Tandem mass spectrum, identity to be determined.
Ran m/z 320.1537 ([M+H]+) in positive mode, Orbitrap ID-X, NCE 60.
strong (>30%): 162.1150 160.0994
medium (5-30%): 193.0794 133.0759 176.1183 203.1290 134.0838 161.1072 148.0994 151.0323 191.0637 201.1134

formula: C15H21N5OS
smiles: COC(C)c1nsc(NCc2ccnc(N3CCCC3)c2)n1
